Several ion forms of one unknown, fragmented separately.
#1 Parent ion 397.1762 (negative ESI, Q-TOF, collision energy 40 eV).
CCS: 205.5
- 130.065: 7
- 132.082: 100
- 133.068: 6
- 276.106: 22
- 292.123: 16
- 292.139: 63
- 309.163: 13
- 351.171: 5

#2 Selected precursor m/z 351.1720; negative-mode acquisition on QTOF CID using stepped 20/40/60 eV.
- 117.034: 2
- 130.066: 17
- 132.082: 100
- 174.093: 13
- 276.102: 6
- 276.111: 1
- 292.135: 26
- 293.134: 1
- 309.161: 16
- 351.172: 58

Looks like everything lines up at 352.1780 from 397.1762 as [M+HCOO]-; 352.1793 from 351.1720 as [M-H]- neutral.
FORMULA	C21H24N2O3
FRAGMENTS	from the [M+HCOO]- precursor, 309.163 C19H21N2O2-; 292.139 C19H18NO2-; 276.106 C18H14NO2-; 133.068 C9H9O-; 132.082 C9H10N-
SMILES	c1cc2c(cc1NC(=O)CC(NC(C)=O)c1ccc(OC)cc1)CCC2
